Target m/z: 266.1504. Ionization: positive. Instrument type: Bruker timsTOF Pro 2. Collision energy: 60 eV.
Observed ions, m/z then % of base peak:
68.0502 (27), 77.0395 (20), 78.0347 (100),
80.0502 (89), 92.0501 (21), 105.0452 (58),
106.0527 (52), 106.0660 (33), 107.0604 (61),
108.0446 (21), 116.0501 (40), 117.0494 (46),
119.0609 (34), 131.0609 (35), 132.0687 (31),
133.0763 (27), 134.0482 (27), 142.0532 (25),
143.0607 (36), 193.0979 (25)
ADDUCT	[M+H]+
FORMULA	C13H19N3O3
GROUPS	amide; alcohol; methoxy; aniline nitrogen; pyridine; pyrrolidine
SMILES	COC1CN(c2ccnc(C(=O)N(C)C)c2)CC1O
NAME	rac-4-[(3R,4R)-3-hydroxy-4-methoxypyrrolidin-1-yl]-N,N-dimethylpyridine-2-carboxamide
